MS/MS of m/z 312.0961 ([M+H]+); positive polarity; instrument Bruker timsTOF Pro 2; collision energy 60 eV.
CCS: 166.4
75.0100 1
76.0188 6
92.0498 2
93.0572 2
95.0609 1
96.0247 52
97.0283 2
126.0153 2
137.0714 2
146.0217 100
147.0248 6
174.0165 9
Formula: C14H12F3N3O2
Smiles: COc1ncc(C)cc1NC(=O)c1cccnc1C(F)(F)F
